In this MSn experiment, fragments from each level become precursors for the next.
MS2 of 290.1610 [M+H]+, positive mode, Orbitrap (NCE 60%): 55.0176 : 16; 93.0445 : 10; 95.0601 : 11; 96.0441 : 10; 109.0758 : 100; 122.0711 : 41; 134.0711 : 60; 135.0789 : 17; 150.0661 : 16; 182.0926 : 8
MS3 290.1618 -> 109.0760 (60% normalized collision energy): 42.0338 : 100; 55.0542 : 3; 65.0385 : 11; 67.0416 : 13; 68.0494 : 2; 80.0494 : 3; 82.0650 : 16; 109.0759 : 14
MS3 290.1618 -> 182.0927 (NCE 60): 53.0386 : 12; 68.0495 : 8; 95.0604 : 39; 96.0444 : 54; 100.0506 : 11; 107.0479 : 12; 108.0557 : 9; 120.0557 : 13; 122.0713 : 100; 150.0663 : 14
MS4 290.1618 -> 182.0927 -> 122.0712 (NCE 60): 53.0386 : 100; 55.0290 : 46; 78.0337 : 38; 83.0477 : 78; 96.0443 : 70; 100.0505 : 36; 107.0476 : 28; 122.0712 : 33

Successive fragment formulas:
C14H20N5O2+ -(C8H11N3O2)-> C6H9N2+
C14H20N5O2+ -(C6H8N2)-> C8H12N3O2+ -(C2H4O2)-> C6H8N3+
1. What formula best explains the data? C14H19N5O2
2. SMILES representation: COC(=O)C1CCc2nnc(Cn3nc(C)cc3C)n2C1
